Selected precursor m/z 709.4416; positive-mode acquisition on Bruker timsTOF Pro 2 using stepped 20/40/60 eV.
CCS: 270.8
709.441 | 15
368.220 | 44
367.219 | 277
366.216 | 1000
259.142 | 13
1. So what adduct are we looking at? [2M+Na]+
2. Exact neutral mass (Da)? 343.2260
3. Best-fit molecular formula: C20H29N3O2
4. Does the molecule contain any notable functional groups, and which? amide; urea; benzene ring
5. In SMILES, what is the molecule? CC(NC(=O)CCNC(=O)NCc1ccccc1)C1CC2CCC1C2
